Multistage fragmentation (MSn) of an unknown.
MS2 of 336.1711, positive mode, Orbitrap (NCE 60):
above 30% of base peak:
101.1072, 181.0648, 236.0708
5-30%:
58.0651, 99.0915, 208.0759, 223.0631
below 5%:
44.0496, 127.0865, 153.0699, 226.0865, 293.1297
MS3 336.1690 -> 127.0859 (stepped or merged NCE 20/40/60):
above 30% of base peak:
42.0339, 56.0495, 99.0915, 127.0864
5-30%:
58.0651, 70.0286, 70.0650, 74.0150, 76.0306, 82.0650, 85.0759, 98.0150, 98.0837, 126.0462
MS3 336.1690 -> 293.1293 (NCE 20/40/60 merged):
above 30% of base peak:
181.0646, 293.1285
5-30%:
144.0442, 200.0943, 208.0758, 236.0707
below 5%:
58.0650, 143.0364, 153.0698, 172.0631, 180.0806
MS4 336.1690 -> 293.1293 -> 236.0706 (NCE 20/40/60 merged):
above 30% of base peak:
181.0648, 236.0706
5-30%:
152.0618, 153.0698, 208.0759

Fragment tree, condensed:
C20H22N3O2+ -(C14H11NO)-> C6H11N2O+
C20H22N3O2+ -(C2H5N)-> C18H17N2O2+ -(C3H7N)-> C15H10NO2+
{"adduct": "[M+H]+", "formula": "C20H21N3O2", "smiles": "CN1CCN(C(=O)c2cc3cc(Oc4ccccc4)ccc3[nH]2)CC1", "name": "(4-methylpiperazin-1-yl)(5-phenoxy-1H-indol-2-yl)methanone"}
